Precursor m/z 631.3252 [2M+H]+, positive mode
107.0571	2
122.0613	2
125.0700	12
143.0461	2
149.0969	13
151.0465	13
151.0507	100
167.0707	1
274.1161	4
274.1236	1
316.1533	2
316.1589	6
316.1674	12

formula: C17H21N3O3
precursor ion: C34H43N6O6+
fragments: 316.1674 C17H22N3O3+, 151.0507 C7H7N2O2+, 149.0969 C10H13O+, 125.0700 C6H9N2O+
smiles: CC(C)Oc1cccc(CNC(=O)Nc2ccc(=O)n(C)c2)c1
instrument: Bruker timsTOF Pro 2
collision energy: 60 eV
ccs: 237.2
